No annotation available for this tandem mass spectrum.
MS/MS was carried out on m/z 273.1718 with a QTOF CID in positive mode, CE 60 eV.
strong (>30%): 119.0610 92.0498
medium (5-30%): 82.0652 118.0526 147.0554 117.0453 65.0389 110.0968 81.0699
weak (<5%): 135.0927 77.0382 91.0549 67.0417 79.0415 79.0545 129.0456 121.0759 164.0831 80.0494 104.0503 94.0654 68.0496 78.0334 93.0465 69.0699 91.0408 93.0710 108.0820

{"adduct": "[M+H]+", "precursor_ion": "C15H21N4O+", "formula": "C15H20N4O", "groups": "amide; secondary amine; pyridine; pyrrolidine", "smiles": "O=C(NC1CCNC12CCC2)c1ccnc2c1CCN2"}
